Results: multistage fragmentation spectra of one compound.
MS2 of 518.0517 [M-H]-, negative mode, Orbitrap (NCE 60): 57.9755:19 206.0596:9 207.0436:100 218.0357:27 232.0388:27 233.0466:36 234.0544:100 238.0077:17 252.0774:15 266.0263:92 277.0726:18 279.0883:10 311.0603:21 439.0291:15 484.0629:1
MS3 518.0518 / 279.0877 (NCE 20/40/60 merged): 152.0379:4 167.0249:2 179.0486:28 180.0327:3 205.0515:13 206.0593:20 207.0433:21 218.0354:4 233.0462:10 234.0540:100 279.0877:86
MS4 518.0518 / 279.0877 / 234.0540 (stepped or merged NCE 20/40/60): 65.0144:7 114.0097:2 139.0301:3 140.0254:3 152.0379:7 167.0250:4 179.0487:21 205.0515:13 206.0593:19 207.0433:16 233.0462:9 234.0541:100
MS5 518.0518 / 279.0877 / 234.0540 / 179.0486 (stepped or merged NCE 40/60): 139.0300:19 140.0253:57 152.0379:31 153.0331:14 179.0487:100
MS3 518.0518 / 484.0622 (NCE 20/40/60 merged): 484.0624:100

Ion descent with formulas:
C25H17ClN5O2S2-, minus C10H6ClNS2 gives C15H11N4O2-, minus C2H5O gives C13H6N4O-, minus C2HNO gives C11H5N3-
C25H17ClN5O2S2-, minus H2S gives C25H15ClN5O2S-
So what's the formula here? C25H18ClN5O2S2. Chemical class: Phenylpyridines. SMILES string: N#Cc1c(N)nc(SCc2csc(-c3ccc(Cl)cc3)n2)c(C#N)c1-c1ccc(OCCO)cc1. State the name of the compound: Capadenoson.
